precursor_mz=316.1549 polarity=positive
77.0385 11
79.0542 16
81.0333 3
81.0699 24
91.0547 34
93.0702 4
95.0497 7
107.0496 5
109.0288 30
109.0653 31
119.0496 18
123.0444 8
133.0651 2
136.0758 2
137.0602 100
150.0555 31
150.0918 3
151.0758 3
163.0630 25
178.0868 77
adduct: [M+H]+
neutral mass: 315.1471
formula: C18H21NO4
fragments: 178.0868 C10H12NO2+; 150.0555 C8H8NO2+; 137.0602 C8H9O2+; 109.0653 C7H9O+; 91.0547 C7H7+
diagnostic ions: 77.0385 = phenyl
smiles: COc1ccc2c(c1)N(C(=O)c1occc1C(C)C)CC(C)O2
instrument: Bruker timsTOF Pro 2
collision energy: 40 eV
ccs: 175.3
